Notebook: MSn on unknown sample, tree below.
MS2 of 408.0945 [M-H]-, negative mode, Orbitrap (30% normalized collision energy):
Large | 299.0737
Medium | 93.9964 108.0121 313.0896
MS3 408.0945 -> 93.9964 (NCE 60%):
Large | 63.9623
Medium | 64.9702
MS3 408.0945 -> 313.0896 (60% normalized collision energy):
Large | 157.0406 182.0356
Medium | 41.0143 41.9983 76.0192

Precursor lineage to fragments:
C17H16F2N5O3S- -(C16H12F2N4O)-> CH4NO2S-
C17H16F2N5O3S- -(CH5NO2S)-> C16H11F2N4O-
1. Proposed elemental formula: C17H17F2N5O3S
2. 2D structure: CN1C(N)=NC(C)(c2cc(NC(=O)c3ccc(F)cn3)ccc2F)CS1(=O)=O
3. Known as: Verubecestat
